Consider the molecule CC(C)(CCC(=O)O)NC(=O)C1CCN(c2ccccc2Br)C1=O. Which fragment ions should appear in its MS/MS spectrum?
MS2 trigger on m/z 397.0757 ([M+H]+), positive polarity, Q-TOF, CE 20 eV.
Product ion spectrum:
114.0922	57
115.0761	35
237.9867	33
264.9974	56
265.9816	715
283.0083	999
379.0660	371
397.0770	144
